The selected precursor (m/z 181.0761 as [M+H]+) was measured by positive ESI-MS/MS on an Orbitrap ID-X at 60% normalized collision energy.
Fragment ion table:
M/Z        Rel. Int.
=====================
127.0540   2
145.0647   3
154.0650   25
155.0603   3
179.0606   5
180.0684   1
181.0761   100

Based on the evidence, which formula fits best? C12H8N2. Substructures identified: benzene ring, pyridine. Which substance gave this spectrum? 1,10-phenanthroline. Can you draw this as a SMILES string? c1cnc2c(c1)ccc1cccnc12.
